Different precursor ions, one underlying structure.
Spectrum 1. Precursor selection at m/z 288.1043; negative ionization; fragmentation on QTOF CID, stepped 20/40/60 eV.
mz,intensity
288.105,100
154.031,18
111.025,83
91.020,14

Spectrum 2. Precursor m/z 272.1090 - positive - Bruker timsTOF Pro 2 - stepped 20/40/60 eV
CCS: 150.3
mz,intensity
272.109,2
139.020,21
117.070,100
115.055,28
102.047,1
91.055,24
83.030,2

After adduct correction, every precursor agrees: 289.1116 from 288.1043 as [M-H]-, 289.1123 from 272.1090 as [M+H-H2O]+.
Neutral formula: C16H16FNO3. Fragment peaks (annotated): from the [M-H]- precursor, 154.031 C7H5FNO2-; 111.025 C6H4FO-. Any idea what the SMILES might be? O=C(NCCc1ccc(CO)cc1)c1c(O)cccc1F. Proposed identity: 2-fluoro-6-hydroxy-N-{2-[4-(hydroxymethyl)phenyl]ethyl}benzamide.
